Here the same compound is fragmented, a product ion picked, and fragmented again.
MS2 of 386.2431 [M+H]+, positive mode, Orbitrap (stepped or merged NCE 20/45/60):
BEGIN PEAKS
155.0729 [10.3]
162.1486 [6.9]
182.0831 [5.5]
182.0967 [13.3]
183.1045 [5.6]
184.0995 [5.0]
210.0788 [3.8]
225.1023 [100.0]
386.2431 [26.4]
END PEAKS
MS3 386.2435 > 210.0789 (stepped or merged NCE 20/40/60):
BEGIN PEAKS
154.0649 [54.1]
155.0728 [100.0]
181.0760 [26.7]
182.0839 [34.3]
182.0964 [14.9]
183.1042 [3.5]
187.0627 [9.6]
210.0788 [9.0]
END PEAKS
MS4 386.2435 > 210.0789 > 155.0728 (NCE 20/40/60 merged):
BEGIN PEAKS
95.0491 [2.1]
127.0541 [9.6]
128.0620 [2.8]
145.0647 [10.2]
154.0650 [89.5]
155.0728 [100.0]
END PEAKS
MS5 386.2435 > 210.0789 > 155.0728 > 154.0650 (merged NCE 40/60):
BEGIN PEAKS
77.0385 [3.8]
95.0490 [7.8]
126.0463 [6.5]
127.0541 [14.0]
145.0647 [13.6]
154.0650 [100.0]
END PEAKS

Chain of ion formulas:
C22H32N3O3+ -(C9H22NO2)-> C13H10N2O+ -(C2HNO)-> C11H9N+ -(H)-> C11H8N+
1. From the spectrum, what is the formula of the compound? C22H31N3O3
2. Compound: 3-(1,4-dihydroxy-5,5-dimethylhexan-2-yl)-1-{1-[4-(pyridin-4-yl)phenyl]ethyl}urea
3. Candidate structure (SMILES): CC(NC(=O)NC(CO)CC(O)C(C)(C)C)c1ccc(-c2ccncc2)cc1
